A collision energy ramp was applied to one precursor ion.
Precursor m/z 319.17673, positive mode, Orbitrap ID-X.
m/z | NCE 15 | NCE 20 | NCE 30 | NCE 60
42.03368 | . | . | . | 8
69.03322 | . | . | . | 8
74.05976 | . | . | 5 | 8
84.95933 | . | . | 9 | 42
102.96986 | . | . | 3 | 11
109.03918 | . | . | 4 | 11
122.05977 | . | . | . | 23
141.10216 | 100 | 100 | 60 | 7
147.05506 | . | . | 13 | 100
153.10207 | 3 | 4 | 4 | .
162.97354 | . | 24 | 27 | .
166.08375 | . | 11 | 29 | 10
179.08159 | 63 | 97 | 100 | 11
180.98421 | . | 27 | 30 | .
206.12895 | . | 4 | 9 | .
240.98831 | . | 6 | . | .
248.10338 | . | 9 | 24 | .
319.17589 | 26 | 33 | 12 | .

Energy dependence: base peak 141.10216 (C7H13N2O+) at low CE -> 147.05506 (C8H7N2O+) at high CE.
1. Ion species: [M+H]+
2. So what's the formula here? C16H22N4O3
3. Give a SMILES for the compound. COCCc1ccnc(NC(=O)N2CC(NC(=O)C3CC3)C2)c1
